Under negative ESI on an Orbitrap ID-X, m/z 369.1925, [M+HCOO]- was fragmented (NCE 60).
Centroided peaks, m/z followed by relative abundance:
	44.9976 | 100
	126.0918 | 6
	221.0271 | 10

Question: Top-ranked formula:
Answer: C19H24N4O
Question: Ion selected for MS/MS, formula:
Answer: C20H25N4O3-
Question: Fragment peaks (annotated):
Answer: 126.0918 C7H12NO-
Question: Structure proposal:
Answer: c1cccc(-n2nc(C)c(C=NNC(=O)C3CCCCC3)c2C)c1
